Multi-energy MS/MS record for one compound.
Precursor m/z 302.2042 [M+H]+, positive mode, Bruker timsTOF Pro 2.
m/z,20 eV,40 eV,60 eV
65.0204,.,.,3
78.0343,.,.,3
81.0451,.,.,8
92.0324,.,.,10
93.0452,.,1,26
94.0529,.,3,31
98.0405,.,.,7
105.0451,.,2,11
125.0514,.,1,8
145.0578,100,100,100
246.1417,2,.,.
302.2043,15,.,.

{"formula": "C15H25F2N3O", "smiles": "CCN(Cc1cnn(CC(F)F)c1)C1CCOC(C)(C)C1", "name": "N-{[1-(2,2-difluoroethyl)-1H-pyrazol-4-yl]methyl}-N-ethyl-2,2-dimethyloxan-4-amine"}
